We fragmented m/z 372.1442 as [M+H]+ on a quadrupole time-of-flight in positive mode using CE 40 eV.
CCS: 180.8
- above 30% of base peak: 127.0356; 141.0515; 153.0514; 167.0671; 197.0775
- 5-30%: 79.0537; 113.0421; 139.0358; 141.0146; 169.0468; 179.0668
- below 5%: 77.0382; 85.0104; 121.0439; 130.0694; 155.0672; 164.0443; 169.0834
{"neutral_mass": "371.1367", "precursor_ion": "C18H24F2NO3S+", "fragments": "197.0775 C11H11F2O+; 179.0668 C11H9F2+; 169.0468 C9H7F2O+; 167.0671 C10H9F2+; 153.0514 C9H7F2+; 141.0515 C8H7F2+; 127.0356 C7H5F2+; 113.0421 C6H9S+", "formula": "C18H23F2NO3S", "rdbe": "7", "groups": "amide, alcohol, thioether, benzene ring, aryl fluoride", "smiles": "O1CCC(C(=O)NCC2(O)CCSCC2)(c2ccc(F)cc2F)CC1"}
